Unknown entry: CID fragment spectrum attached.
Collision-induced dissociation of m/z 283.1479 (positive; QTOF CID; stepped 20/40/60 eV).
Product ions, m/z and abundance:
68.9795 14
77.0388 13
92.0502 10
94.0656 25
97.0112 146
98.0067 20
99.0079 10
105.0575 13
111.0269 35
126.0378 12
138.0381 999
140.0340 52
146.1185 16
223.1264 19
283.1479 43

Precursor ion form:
[M+H]+
What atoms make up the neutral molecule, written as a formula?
C14H22N2O2S
What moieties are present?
ester, methoxy, secondary amine, thiazole
Structure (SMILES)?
COC(=O)C(NCc1nc2c(s1)CCC2)C(C)(C)C
